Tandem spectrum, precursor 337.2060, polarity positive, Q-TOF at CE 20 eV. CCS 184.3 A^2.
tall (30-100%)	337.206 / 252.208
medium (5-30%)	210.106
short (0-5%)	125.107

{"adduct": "[M+H]+", "fragments": "252.208 C14H26N3O+, 210.106 C10H16N3S+", "formula": "C17H28N4OS", "smiles": "CC(c1nccs1)N1CCN(CC(=O)N2CCCCC2C)CC1"}
